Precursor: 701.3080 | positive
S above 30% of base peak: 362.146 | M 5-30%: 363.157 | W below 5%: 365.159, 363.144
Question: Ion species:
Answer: [2M+Na]+
Question: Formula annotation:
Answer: C19H21N3O3
Question: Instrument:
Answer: Bruker timsTOF Pro 2
Question: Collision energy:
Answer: 20/40/60 eV combined
